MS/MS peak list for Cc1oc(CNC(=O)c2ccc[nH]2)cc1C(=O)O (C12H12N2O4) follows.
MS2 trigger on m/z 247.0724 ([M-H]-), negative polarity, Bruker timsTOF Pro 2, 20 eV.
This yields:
pico 81.022 intens. 28, pico 109.041 intens. 55 [C5H5N2O-], pico 110.061 intens. 999 [C6H8NO-], pico 136.040 intens. 79 [C7H6NO2-], pico 148.027 intens. 51, pico 154.051 intens. 42 [C7H8NO3-], pico 159.092 intens. 151 [C10H11N2-], pico 161.073 intens. 21 [C9H9N2O-], pico 203.083 intens. 108 [C11H11N2O2-], pico 247.072 intens. 56 [C12H11N2O4-].
Collision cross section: 167.8
